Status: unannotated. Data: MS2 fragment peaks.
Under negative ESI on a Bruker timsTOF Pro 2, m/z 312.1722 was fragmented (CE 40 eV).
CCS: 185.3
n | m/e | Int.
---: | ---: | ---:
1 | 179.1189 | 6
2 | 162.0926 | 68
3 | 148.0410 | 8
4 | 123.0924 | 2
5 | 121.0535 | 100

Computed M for [M-H]-: 312.1722 + 1.0073 = 313.1795
Searched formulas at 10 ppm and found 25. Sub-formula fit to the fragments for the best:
C18H23N3O2 +1.4 ppm, 100%
C15H24FN3O3 -2.2 ppm, 100%
C8H24FN9OS -4.4 ppm, 100%
C10H28ClN7S -6.6 ppm, 99%
C15H27N3O2S -9.3 ppm, 100%
Tied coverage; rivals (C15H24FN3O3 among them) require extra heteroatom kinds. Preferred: C18H23N3O2, +1.4 ppm, RDBE 9.
Peak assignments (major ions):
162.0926 C10H12NO-, loss of C8H10N2O
148.0410 C8H6NO2-, loss of C10H16N2
121.0535 C7H7NO-, loss of C11H15N2O
Rough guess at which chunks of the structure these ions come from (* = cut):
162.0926 *N1CC(C)Oc2cc(C)ccc21
With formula C18H23N3O2, the structure that explains the spectrum is Cc1ccc2c(c1)OC(C)CN2C(=O)c1cc(C(C)(C)C)n[nH]1.
